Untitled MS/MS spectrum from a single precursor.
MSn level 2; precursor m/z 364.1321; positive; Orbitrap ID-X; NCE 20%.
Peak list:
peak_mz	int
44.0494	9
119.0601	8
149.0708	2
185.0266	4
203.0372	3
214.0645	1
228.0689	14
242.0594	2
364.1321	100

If [M+H]+ is correct, the neutral compound is 364.1321 - 1.0073 = 363.1248 Da.
Accurate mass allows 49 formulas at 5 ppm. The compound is C17H21N3O4S (-1.2 ppm, 9 rings plus double bonds).
Fragments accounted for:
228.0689 C10H14NO3S+, loss of C7H8N2O
185.0266 C8H9O3S+, loss of C9H13N3O
119.0601 C7H7N2+, loss of C10H15NO4S
44.0494 C2H6N+, loss of C15H16N2O4S
Interpreted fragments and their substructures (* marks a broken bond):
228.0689 *CN(C)S(=O)(=O)c1cc(C)ccc1OC
185.0266 *S(=O)(=O)c1cc(C)ccc1OC
Our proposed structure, COc1ccc(C)cc1S(=O)(=O)N(C)CC(=O)NCc1ccncc1, matches the formula C17H21N3O4S.
